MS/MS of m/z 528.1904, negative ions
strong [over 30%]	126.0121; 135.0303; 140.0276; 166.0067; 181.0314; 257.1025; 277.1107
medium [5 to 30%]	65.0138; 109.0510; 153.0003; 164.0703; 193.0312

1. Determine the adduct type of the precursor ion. [M+HCOO]-
2. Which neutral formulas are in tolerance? C16H30FN7O7S (+2.2 ppm), C15H33Cl2F2N7O4 (-3.6 ppm), C24H29N5O4S (-3.8 ppm), C25H35Cl2NO4 (-4.4 ppm), C13H34FN7O7S2 (-4.8 ppm); 126 CHNOPSFCl formulas within 5 ppm
3. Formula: C24H29N5O4S
4. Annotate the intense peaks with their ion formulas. 166.0067 C6H4N3OS-; 140.0276 C5H6N3S-; 126.0121 C4H4N3S-
5. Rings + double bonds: 13
6. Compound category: Benzene and substituted derivatives / Benzoic acids and derivatives
7. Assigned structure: CCOC(=O)c1ccc(NC(=O)CSc2cc(N3CCC(C(=O)NC4CC4)CC3)ncn2)cc1
8. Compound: ETHYL 4-[2-({6-[4-(CYCLOPROPYLCARBAMOYL)PIPERIDIN-1-YL]PYRIMIDIN-4-YL}SULFANYL)ACETAMIDO]BENZOATE
9. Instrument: Orbitrap ID-X
10. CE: NCE 60
